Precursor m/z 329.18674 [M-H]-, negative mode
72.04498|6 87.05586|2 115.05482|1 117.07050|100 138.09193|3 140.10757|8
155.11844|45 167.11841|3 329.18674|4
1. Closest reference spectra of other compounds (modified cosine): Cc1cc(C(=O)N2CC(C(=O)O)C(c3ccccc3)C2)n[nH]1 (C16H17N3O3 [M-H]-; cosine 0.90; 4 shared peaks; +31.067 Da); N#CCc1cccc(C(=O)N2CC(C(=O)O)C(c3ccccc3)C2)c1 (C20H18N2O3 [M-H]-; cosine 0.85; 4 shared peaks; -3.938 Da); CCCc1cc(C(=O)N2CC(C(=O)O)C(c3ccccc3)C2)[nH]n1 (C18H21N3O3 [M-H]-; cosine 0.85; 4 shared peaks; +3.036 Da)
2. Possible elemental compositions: C19H26N2O3 (-1.0 ppm), C10H28FN6O3P (-1.3 ppm), C14H27ClN6O (+1.6 ppm), C13H27N6O2P (+2.1 ppm), C14H29F3N2OS (-3.8 ppm); 15 CHNOPSFCl formulas within 5 ppm
3. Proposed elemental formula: C19H26N2O3
4. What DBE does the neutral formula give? 8
5. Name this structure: rac-(3R,4S)-1-[1-(cyclopentylcarbamoyl)ethyl]-4-phenylpyrrolidine-3-carboxylic acid
6. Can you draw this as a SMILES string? CC(C(=O)NC1CCCC1)N1CC(C(=O)O)C(c2ccccc2)C1
7. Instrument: Orbitrap ID-X
8. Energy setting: 45% (normalized)
